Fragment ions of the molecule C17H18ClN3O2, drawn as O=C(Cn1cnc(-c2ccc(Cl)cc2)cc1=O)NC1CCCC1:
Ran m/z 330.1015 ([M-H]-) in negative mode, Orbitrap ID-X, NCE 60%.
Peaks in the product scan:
strong (>30%): 41.9980
medium (5-30%): 219.0319 205.0163 192.0211 183.0320 177.0217 176.0261
